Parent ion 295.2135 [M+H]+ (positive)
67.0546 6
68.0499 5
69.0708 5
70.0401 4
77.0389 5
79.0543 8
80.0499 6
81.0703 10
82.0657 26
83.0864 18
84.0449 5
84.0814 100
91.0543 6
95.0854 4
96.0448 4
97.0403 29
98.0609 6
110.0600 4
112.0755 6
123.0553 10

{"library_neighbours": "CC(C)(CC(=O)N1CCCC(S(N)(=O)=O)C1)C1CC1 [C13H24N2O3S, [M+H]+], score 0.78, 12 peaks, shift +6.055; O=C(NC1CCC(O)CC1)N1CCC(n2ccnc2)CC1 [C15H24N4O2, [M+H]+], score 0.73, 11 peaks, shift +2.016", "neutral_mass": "294.2056", "candidate_formulas": "C15H26N4O2 (+2.2 ppm), C10H27ClN8 (+5.1 ppm), C12H30N4O2S (-9.3 ppm); 9 CHNOPSFCl formulas within 10 ppm", "formula": "C15H26N4O2", "diagnostic_ions": "84.0814 = tetrahydropyridinium (piperidine type)", "rdbe": "5", "smiles": "CC(C)(C)CC(O)CC(=O)N1CCC(n2ccnn2)CC1", "instrument": "Bruker timsTOF Pro 2", "collision_energy": "60 eV", "ccs": "169.7"}
